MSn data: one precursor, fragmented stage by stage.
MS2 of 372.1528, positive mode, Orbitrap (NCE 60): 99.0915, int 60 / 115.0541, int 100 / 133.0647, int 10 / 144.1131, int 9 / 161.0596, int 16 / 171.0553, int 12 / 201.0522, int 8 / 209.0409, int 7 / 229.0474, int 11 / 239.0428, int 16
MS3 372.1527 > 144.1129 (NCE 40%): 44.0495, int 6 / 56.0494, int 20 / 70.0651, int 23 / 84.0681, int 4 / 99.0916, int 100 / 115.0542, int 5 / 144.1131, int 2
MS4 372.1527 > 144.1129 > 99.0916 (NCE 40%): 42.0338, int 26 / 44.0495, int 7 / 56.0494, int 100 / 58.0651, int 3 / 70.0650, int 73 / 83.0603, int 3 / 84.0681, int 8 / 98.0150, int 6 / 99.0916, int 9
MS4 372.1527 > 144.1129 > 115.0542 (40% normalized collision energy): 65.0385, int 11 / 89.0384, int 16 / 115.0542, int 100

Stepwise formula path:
C17H21F3N3O3+ -(C11H7F3O2)-> C6H14N3O+ -(CH3NO)-> C5H11N2+
- Adduct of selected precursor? [M+H]+
- What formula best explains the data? C17H20F3N3O3
- Molecular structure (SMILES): FC(F)(F)Oc1ccc(C2CC2C(=O)N2CCN(CC(N)=O)CC2)cc1
